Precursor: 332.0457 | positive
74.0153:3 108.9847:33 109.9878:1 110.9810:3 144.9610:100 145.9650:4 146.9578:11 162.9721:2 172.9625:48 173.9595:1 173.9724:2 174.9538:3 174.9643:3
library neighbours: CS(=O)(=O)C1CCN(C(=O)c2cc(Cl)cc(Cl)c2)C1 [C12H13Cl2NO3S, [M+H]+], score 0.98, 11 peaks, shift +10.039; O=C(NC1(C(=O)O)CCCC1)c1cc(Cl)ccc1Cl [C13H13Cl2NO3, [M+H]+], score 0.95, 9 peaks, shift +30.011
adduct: [M+H]+
formula: C14H15Cl2NO4
name: 2-[1-(3,4-dichlorophenyl)-N-(oxan-4-yl)formamido]acetic acid
smiles: O=C(O)CN(C(=O)c1ccc(Cl)c(Cl)c1)C1CCOCC1
instrument: Bruker timsTOF Pro 2
collision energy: 60 eV
ccs: 246.3
